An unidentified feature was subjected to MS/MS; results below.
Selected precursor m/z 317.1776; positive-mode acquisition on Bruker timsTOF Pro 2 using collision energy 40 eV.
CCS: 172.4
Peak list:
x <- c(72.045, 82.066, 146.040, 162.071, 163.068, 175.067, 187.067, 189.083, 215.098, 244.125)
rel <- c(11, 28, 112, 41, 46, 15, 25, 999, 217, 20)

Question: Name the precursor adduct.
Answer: [M+H]+
Question: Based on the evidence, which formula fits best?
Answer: C17H21FN4O
Question: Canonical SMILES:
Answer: C(C)NC(=O)CN1CCN(c2ccc3ccc(F)cc3n2)CC1
